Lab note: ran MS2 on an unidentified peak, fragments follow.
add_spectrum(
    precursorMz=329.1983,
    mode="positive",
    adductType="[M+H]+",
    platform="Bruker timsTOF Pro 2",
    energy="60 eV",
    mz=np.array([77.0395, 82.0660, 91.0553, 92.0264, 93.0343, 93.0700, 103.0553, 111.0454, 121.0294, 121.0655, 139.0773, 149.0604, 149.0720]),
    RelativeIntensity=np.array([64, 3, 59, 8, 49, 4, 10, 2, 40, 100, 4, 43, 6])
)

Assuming [M+H]+, subtracting the adduct gives 329.1983 - 1.0073 = 328.1910 Da for the neutral.
Mass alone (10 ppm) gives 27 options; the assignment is C18H24N4O2, error +3.3 ppm, RDBE 9.
Explaining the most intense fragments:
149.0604 C9H9O2+, loss of C9H16N4
121.0655 C8H9O+, loss of C10H16N4O
93.0343 C6H5O+, loss of C12H20N4O
91.0553 C7H7+, loss of C11H18N4O2
77.0395 C6H5+, loss of C12H20N4O2; phenyl
Substructures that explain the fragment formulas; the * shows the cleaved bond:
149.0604 *C(=O)c1cccc(OCC)c1
121.0655 *c1cccc(OCC)c1
93.0343 *Oc1cccc(*)c1
77.0395 *c1cccc(*)c1
The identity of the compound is CCOc1cccc(C(=O)N2CCC(c3nncn3CC)CC2)c1, formula C18H24N4O2.
